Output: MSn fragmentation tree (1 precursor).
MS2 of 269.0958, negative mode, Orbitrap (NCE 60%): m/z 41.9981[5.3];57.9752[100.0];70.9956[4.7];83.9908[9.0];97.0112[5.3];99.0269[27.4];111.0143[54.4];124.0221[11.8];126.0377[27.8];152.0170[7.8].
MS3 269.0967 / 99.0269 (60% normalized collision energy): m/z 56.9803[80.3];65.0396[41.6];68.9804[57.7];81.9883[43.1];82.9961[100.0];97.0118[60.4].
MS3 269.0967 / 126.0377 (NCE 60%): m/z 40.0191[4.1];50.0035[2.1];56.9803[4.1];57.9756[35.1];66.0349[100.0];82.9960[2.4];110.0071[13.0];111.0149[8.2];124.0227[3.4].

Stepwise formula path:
C12H17N2O3S-, minus C6H9NO3 gives C6H8NS-
Question: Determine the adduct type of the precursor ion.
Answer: [M-H]-
Question: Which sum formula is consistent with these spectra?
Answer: C12H18N2O3S
Question: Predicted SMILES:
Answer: C(C(=O)O)N(CCC)C(=O)c1ncsc1C(C)C
